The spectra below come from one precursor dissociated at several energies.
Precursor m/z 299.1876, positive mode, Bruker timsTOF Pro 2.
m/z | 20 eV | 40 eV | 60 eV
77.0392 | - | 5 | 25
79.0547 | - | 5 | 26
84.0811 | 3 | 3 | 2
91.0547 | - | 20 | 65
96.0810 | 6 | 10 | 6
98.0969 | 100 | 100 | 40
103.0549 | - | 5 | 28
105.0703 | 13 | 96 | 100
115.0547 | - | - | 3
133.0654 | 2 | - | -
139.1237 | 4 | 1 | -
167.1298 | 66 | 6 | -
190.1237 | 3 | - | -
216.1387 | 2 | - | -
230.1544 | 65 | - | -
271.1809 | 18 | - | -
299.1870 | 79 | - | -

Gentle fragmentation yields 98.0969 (C6H12N+) as the main ion, while stronger fragmentation makes 105.0703 (C8H9+) the main ion.
1. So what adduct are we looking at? [M+H]+
2. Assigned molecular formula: C17H22N4O
3. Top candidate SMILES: O=C(CCc1ccccc1)N1CCCC(Cn2ccnn2)C1
4. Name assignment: 3-phenyl-1-{3-[(1H-1,2,3-triazol-1-yl)methyl]piperidin-1-yl}propan-1-one
